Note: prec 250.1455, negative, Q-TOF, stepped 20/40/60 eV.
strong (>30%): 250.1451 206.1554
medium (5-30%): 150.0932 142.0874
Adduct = [M-H]-
Formula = C14H21NO3
Smiles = CC1CCC(C(=O)O)CN1C(=O)C1CC=CCC1
